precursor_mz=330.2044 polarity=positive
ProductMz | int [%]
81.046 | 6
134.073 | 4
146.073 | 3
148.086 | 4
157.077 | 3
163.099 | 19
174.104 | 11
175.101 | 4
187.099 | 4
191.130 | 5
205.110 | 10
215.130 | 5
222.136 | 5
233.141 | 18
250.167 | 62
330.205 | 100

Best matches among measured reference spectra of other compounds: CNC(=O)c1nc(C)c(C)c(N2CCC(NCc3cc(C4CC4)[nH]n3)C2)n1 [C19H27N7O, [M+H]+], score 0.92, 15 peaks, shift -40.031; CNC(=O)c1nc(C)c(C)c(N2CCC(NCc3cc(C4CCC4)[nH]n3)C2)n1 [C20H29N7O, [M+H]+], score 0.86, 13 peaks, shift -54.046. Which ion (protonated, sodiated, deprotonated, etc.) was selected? [M+H]+. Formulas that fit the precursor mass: C13H24FN7O2 (-1.3 ppm), C18H26F3NO (+1.4 ppm), C16H23N7O (+2.2 ppm), C10H25F2N7O3 (-4.8 ppm), C13H29F2N3O2S (+6.9 ppm); 23 CHNOPSFCl formulas within 10 ppm. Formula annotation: C16H23N7O. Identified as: N,4,5-trimethyl-6-[(3R)-3-{[(1H-pyrazol-3-yl)methyl]amino}pyrrolidin-1-yl]pyrimidine-2-carboxamide. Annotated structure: C1C(NCc2cc[nH]n2)CCN1c1nc(C(=O)NC)nc(C)c1C. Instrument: Bruker timsTOF Pro 2. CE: 20/40/60 eV combined. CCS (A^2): 179.9.
